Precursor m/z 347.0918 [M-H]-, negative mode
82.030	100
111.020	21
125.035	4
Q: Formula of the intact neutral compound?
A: C16H17ClN4O3
Q: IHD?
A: 10
Q: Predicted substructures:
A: amide, aniline nitrogen, benzene ring, pyrrolidine, pyrimidine, aryl chloride
Q: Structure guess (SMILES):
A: C(=O)(Cn1ccc(=O)[nH]c1=O)NC1CCN(c2cccc(Cl)c2)C1
Q: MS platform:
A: Bruker timsTOF Pro 2
Q: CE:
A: 40 eV
Q: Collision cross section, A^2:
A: 186.3
